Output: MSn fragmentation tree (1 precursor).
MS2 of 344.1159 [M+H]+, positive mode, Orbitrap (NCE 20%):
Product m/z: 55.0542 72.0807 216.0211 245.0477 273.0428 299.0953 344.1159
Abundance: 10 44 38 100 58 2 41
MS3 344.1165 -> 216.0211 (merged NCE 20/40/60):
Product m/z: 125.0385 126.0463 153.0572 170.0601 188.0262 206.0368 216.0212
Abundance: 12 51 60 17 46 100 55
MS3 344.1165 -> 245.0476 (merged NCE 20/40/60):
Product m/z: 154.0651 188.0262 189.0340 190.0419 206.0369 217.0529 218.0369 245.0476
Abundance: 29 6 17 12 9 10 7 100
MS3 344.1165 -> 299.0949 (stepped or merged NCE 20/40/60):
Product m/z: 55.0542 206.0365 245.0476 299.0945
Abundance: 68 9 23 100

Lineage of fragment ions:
C18H19ClN3O2+ -(C6H12N2O)-> C12H7ClNO+
C18H19ClN3O2+ -(C5H9NO)-> C13H10ClN2O+
C18H19ClN3O2+ -(CH3NO)-> C17H16ClN2O+
Formula	C18H18ClN3O2
Smiles	O=C(CNC(=O)c1cncc(-c2ccc(Cl)cc2)c1)NCC1CC1
Name	2-{[5-(4-chlorophenyl)pyridin-3-yl]formamido}-N-(cyclopropylmethyl)acetamide
